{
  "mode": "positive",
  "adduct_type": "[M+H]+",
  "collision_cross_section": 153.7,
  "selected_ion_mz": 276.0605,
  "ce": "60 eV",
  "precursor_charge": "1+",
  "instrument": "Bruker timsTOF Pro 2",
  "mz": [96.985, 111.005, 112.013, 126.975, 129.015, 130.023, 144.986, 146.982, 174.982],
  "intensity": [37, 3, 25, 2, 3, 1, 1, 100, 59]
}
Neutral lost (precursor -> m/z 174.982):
C3H11F2O
What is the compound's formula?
C12H12ClF2NO2
Total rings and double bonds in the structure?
6
Best-matching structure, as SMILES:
O=C(NCC1CCCO1)c1cc(F)c(F)cc1Cl
Proposed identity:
2-chloro-4,5-difluoro-N-[(oxolan-2-yl)methyl]benzamide
